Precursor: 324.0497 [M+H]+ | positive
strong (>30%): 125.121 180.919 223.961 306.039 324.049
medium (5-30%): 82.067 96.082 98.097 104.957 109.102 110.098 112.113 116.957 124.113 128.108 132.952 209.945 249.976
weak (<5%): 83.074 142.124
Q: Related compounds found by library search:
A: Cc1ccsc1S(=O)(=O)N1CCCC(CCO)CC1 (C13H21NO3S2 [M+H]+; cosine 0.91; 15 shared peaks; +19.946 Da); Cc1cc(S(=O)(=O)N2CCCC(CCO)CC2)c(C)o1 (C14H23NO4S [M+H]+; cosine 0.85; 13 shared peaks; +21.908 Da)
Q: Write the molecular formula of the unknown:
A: C12H18ClNO3S2
Q: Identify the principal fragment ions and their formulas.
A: 306.039 C12H17ClNO2S2+; 180.919 C4H2ClO2S2+; 125.121 C8H15N+
Q: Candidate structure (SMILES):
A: O=S(=O)(c1sccc1Cl)N1CCCC(CCO)CC1
Q: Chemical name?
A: 2-{1-[(3-chlorothiophen-2-yl)sulfonyl]azepan-4-yl}ethan-1-ol
Q: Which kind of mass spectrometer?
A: Bruker timsTOF Pro 2
Q: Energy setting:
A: stepped 20/40/60 eV
Q: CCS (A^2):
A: 162.5
